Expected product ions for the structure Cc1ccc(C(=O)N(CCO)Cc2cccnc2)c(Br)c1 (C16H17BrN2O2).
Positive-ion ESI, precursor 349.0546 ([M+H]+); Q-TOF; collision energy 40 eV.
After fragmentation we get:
m/z (Th):
92.0499 94.0652 168.9652 196.9603
Abund:
212 184 103 1000
CCS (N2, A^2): 172.1
